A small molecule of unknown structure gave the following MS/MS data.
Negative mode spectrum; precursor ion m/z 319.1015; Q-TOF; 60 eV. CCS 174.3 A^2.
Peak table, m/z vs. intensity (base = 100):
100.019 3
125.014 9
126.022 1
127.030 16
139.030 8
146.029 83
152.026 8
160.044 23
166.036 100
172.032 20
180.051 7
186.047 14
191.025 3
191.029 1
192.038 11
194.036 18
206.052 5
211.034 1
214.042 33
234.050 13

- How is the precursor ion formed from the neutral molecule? [M-H]-
- Neutral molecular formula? C15H14F2N4O2
- Putative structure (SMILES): NC(=O)C12CC(CN1C(=O)c1ccc3[nH]c(C(F)F)nc3c1)C2
